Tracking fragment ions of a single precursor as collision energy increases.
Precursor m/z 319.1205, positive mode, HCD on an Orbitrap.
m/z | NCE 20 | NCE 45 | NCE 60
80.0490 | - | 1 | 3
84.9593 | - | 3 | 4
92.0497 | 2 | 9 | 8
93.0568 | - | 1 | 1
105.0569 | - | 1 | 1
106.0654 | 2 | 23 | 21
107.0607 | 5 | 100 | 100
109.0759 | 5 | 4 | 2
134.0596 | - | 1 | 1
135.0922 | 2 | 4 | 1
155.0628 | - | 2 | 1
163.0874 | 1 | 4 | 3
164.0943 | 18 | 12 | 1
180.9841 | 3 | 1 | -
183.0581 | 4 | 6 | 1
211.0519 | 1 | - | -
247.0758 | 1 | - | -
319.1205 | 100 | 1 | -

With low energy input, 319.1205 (C17H20ClN2O2+) is the prominent product ion; with high energy input, 107.0607 (C6H7N2+) is.
Question: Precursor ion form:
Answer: [M+H]+
Question: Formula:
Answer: C17H19ClN2O2
Question: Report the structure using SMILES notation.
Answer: c1(CNC(=O)C(C)Oc2cc(C)c(Cl)c(C)c2)cccnc1
